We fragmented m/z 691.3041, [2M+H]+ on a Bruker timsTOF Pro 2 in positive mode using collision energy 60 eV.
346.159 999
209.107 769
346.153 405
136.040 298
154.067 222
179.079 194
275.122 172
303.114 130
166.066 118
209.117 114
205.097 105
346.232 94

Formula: C18H20FN3O3
Smiles: COc1ccc(F)c(N2CCN(C(=O)c3cc(C)nc(O)c3)CC2)c1
Name: 4-[4-(2-fluoro-5-methoxyphenyl)piperazine-1-carbonyl]-6-methylpyridin-2-ol
